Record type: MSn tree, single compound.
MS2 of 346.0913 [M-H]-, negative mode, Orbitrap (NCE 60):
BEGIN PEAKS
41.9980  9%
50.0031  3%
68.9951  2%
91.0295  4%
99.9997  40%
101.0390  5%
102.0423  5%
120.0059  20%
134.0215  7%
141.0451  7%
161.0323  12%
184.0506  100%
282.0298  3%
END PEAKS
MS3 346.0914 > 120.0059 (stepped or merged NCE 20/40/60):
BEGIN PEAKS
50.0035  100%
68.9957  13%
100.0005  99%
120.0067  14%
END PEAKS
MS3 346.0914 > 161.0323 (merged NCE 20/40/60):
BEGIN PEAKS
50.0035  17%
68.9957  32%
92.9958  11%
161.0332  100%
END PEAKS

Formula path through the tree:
C16H11F3N5O- -(C10H7N3O)-> C6H4F3N2-
{"formula": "C16H12F3N5O", "smiles": "[nH]1nccc1-c1cccc(NC(=O)c2cc(C(F)(F)F)nc(C)n2)c1"}
